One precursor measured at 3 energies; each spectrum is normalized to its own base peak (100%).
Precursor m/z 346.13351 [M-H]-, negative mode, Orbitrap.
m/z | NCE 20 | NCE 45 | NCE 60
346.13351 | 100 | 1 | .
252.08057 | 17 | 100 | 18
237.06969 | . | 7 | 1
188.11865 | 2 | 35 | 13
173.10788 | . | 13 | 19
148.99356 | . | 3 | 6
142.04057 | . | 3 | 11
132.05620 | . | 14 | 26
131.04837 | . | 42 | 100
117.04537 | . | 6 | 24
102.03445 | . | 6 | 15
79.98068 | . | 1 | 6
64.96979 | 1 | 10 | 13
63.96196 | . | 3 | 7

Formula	C16H21N5O2S
Smiles	C(CNS(=O)(=O)c1ccc(C#N)cc1NCCCC)c1cn[nH]c1
